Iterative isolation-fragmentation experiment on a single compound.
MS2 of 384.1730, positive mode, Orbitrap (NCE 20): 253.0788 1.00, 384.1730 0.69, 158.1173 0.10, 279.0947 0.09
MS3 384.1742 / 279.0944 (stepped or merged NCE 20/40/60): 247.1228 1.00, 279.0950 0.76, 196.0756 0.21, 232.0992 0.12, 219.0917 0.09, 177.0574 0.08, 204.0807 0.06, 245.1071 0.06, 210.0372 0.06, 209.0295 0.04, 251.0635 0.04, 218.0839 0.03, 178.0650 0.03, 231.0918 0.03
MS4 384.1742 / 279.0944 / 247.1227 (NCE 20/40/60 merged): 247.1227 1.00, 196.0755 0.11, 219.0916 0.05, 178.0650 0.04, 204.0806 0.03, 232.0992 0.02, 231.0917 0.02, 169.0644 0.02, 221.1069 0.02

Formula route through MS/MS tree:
C21H26N3O2S+, minus C4H11NO2 gives C17H15N2S+, minus S gives C17H15N2+
{"adduct": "[M+H]+", "formula": "C21H25N3O2S", "name": "quetiapine", "smiles": "OCCOCCN1CCN(C2=Nc3ccccc3Sc3ccccc32)CC1"}
